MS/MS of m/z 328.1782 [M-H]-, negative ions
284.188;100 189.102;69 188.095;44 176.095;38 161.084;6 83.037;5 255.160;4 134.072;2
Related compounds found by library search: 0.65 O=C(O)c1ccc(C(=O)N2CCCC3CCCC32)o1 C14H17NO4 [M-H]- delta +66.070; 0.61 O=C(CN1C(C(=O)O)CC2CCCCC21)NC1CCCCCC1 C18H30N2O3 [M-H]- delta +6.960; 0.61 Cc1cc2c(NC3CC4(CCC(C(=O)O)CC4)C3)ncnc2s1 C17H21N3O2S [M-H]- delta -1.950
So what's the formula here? C17H23N5O2
Formula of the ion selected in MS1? C17H22N5O2-
Identify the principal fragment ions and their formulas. 284.188 C16H22N5-; 188.095 C9H10N5-; 176.095 C8H10N5-
What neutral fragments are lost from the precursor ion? CO2 (carbon dioxide) to 284.188
Which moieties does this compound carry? carboxylic acid, pyrrolidine, pyrimidine
Which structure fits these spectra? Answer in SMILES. CCCc1cc(N2CC3CCCCC3(C(=O)O)C2)n2ncnc2n1
MS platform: Bruker timsTOF Pro 2
Which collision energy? 40 eV
CCS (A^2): 189.2
